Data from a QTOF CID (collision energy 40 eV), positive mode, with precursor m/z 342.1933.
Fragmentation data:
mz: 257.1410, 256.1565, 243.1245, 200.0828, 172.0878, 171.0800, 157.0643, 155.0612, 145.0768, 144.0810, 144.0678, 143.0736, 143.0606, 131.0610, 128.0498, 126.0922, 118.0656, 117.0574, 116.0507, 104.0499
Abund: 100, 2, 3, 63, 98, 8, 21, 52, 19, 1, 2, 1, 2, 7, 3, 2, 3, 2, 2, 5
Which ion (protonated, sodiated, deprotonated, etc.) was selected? [M+H]+. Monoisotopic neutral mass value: 341.1852. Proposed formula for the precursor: C18H24N5O2+. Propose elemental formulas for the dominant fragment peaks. 257.1410 C14H17N4O+, 200.0828 C11H10N3O+, 172.0878 C10H10N3+. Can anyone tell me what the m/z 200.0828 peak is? C11H10N3O+. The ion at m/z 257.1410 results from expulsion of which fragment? C4H7NO. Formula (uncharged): C18H23N5O2. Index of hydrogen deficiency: 10. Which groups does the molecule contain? amide; lactam; aniline nitrogen; benzene ring; piperazine; pyrazole. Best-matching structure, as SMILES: CN1CCN(C(=O)c2cccc(Nc3cnn(C)c3)c2)C(C)(C)C1=O.
